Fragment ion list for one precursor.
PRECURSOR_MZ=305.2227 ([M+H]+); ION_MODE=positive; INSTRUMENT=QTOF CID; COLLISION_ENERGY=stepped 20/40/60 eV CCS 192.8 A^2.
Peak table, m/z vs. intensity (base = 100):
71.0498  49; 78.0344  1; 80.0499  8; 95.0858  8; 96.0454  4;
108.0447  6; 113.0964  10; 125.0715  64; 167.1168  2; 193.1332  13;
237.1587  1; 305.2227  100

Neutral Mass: 304.2151
Precursor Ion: C18H29N2O2+
Formula: C18H28N2O2
Groups: secondary amine; pyridine
Smiles: O(c1cc(CNC2CC(OC(C)C)C2)ccn1)C1CCCC1
